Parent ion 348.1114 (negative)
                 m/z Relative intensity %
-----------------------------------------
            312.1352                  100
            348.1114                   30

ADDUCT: [M+Cl]-
NEUTRAL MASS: 313.1426
FORMULA: C17H19N3O3
NEUTRAL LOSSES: ClH (hydrogen chloride) to 312.1352
SMILES: COc1cccc(C(=O)NCCCNC(=O)c2ccncc2)c1
INSTRUMENT: Orbitrap ID-X
COLLISION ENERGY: NCE 20%
